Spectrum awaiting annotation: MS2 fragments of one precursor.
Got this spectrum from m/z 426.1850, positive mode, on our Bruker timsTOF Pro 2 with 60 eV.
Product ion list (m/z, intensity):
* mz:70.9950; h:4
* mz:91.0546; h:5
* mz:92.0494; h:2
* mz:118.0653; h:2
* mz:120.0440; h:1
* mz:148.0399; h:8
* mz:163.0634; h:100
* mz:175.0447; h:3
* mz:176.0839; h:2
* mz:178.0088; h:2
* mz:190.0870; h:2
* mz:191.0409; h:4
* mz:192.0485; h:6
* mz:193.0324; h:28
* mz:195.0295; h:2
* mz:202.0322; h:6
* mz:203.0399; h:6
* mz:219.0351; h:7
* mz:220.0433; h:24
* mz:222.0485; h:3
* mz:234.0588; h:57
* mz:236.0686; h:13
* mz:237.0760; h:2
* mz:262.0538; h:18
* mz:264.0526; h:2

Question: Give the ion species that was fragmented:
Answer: [M+H]+
Question: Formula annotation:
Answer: C23H27N3O3S
Question: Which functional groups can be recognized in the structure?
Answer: amide; methoxy; tertiary amine; benzene ring; thiazole
Question: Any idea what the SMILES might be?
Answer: COc1ccc(-c2nc(C)c(C(=O)NCc3ccc(CN(C)C)cc3)s2)cc1OC
